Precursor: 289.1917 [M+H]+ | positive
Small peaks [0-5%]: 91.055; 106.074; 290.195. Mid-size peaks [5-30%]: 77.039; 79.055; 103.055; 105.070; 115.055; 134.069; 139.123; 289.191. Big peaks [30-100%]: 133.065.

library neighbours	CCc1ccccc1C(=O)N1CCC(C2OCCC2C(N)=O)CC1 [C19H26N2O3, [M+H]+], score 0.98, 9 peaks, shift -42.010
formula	C17H24N2O2
smiles	CCc1ccccc1C(=O)N1CCCC(CC(N)=O)CC1
name	2-[1-(2-ethylbenzoyl)azepan-4-yl]acetamide
instrument	Bruker timsTOF Pro 2
collision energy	20/40/60 eV combined
ccs	166.6
